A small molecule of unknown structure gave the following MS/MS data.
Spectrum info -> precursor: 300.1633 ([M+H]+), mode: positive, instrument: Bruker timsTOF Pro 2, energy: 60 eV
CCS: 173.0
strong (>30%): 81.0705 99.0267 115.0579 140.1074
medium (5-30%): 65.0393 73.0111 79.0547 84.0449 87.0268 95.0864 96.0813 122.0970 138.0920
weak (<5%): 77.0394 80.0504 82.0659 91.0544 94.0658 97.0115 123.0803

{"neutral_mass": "299.1555", "precursor_ion": "C15H26NO3S+", "fragments": "140.1074 C8H14NO+, 115.0579 C6H11S+, 99.0267 C5H7S+", "formula": "C15H25NO3S", "rdbe": "4", "groups": "carboxylic acid, amide, thioether, piperidine", "smiles": "O=C(O)CCC1CCCCN1C(=O)CC1CCSCC1"}
